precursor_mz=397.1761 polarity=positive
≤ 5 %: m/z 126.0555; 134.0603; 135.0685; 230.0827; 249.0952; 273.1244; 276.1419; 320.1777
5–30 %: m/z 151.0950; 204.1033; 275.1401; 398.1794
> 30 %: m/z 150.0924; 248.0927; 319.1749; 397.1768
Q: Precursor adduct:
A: [M+H]+
Q: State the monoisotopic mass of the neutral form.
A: 396.1685
Q: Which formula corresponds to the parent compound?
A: C22H24N2O5
Q: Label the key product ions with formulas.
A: 275.1401 C15H19N2O3+; 248.0927 C13H14NO4+; 204.1033 C12H14NO2+; 150.0924 C9H12NO+; 135.0685 C8H9NO+; 126.0555 C6H8NO2+
Q: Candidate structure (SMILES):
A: COc1ccc(C)cc1N1CC(C(=O)N2CCOc3cc(O)ccc3C2)CC1=O
Q: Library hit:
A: 4-(8-hydroxy-2,3,4,5-tetrahydro-1,4-benzoxazepine-4-carbonyl)-1-(2-methoxy-5-methylphenyl)pyrrolidin-2-one
Q: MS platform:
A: Bruker timsTOF Pro 2
Q: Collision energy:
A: 20 eV
Q: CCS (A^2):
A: 190.9
